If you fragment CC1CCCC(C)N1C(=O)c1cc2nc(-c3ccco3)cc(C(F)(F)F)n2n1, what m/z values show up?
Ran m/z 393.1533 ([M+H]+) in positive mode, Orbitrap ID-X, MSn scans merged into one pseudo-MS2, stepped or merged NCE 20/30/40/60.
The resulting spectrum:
m/z,intensità
55.054,41
97.101,13
197.032,24
224.043,12
297.059,49
298.043,100
323.075,12
393.153,78
